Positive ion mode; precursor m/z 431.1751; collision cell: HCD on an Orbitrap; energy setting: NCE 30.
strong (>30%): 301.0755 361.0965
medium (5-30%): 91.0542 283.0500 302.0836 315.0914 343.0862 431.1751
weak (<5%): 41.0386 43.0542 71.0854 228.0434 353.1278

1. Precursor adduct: [M+H]+
2. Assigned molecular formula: C21H26N4O4S
3. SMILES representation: CCCCCOC(=O)CSc1nc2c(c(=O)n(Cc3ccccc3)c(=O)n2C)n1C
